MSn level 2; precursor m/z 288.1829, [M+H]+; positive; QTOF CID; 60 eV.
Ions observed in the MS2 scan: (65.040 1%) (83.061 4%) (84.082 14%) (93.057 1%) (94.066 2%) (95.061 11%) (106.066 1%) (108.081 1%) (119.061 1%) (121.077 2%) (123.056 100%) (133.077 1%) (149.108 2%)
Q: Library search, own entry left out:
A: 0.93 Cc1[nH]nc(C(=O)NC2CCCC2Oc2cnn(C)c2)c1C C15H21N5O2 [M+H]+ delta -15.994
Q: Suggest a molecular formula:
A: C15H21N5O
Q: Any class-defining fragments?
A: 84.082 = tetrahydropyridinium (piperidine type)
Q: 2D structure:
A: Cc1[nH]nc(C(=O)N2CCCCC2c2ccnn2C)c1C
